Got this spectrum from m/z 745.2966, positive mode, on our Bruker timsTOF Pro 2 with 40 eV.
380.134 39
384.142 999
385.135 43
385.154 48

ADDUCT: [2M+Na]+
FORMULA: C20H19N5O2
PRECURSOR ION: C40H38N10NaO4+
FRAGMENTS: 384.142 C20H19N5NaO2+
